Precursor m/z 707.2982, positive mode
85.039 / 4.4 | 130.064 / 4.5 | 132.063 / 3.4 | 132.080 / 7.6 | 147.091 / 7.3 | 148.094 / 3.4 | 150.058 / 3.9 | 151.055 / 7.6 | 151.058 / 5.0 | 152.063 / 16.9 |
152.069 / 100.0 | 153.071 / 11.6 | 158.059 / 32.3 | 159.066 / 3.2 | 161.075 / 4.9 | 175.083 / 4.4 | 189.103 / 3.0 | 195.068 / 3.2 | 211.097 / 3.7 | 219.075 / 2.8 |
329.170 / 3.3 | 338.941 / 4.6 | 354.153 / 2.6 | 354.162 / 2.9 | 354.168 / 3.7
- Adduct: [2M+H]+
- Provide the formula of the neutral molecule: C16H18F3N5O
- Write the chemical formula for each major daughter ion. 159.066 C8H7N4+, 85.039 C3H5N2O+
- Compound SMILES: Cc1cccc(-n2cc(C(=O)N3CC(N)CCC3C(F)(F)F)nn2)c1
- Instrument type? Bruker timsTOF Pro 2
- Energy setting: 60 eV
- CCS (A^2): 252.3
